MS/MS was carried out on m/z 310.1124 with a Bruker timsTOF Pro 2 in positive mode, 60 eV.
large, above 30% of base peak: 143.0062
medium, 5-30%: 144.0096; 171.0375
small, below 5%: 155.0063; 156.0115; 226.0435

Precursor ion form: [M+H]+
neutral_monoisotopic_mass: 309.1044
What's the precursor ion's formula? C15H18ClFN3O+
Single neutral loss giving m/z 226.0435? C4H8N2
Chemical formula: C15H17ClFN3O
Unsaturation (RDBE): 8
Suggested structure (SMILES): Clc1ccc(C(C)(C)C(=O)NCCn2ccnc2)c(F)c1
Proper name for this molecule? 2-(4-chloro-2-fluorophenyl)-N-[2-(1H-imidazol-1-yl)ethyl]-2-methylpropanamide
